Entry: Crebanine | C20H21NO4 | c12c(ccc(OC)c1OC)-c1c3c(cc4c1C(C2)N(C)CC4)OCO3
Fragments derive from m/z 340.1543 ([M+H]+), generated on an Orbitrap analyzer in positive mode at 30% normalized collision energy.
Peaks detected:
309.1124	999
279.1020	171
294.0890	91
278.0943	75
340.1545	20
